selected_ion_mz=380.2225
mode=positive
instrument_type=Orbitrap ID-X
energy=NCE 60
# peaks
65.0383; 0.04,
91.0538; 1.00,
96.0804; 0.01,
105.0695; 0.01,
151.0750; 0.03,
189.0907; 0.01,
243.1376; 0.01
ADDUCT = [M+H]+
NEUTRAL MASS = 379.2147
PRECURSOR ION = C24H30NO3+
FRAGMENTS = 91.0538 C7H7+, 65.0383 C5H5+
DIAGNOSTIC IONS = 91.0538 = benzyl/tropylium
FORMULA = C24H29NO3
RDBE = 11
CLASS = Piperidines / Benzylpiperidines
GROUPS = ketone; methoxy; tertiary amine; benzene ring; piperidine
SMILES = COc1cc2c(cc1OC)C(=O)C(CC1CCN(Cc3ccccc3)CC1)C2
NAME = donepezil
